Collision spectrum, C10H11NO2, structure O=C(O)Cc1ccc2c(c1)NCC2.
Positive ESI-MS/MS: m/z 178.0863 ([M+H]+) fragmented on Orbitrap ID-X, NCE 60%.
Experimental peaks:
79.0539 128
91.0539 184 C7H7+
105.0696 324 C8H9+
115.0539 623 C9H7+
116.0618 90 C9H8+
117.0570 811 C8H7N+
118.0648 123 C8H8N+
119.0726 109 C8H9N+
130.0649 165 C9H8N+
131.0726 148 C9H9N+
132.0805 999 C9H10N+
133.0883 250 C9H11N+
